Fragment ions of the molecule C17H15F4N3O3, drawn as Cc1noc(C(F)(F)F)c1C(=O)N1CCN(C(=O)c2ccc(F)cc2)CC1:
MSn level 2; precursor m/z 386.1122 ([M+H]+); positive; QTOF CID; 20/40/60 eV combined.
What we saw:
ProductMz | norm. int. (%)
--- | ---
75.0234 | 2
95.0295 | 25
123.0245 | 100
128.0149 | 4
386.1132 | 11
CCS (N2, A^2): 186.5
